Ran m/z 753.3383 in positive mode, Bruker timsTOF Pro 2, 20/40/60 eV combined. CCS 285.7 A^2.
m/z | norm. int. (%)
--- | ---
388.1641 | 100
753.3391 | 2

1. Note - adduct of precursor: [2M+Na]+
2. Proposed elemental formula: C21H23N3O3
3. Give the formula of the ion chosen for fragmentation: C42H46N6NaO6+
4. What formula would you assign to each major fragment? 388.1641 C21H23N3NaO3+
